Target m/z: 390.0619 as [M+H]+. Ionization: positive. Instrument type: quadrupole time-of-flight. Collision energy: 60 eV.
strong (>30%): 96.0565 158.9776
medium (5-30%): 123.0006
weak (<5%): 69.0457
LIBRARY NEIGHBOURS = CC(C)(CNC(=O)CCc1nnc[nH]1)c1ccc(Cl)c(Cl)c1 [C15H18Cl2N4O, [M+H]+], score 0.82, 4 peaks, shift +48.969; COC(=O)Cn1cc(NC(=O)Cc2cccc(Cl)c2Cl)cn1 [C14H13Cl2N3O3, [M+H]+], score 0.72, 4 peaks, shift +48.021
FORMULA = C16H13Cl2N7O
SMILES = Cn1ncnc1Cn1cnc2c(cnn2Cc2ccc(Cl)cc2Cl)c1=O
